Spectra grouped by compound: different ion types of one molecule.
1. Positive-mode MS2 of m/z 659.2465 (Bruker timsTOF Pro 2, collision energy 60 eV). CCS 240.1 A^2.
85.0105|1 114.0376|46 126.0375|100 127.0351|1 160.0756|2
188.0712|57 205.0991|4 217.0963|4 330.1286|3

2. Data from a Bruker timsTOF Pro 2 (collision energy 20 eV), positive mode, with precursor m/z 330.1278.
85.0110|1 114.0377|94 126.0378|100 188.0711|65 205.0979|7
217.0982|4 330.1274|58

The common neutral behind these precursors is 329.1196 from 659.2465 as [2M+H]+, 329.1205 from 330.1278 as [M+H]+.
formula	C17H19N3O2S
fragments	from the [M+H]+ precursor, 217.0982 C12H13N2O2+; 205.0979 C11H13N2O2+; 188.0711 C11H10NO2+; 126.0378 C6H8NS+; 114.0377 C5H8NS+
smiles	Cc1nc(C)c(CNC(=O)c2cccc(N3CCCC3=O)c2)s1
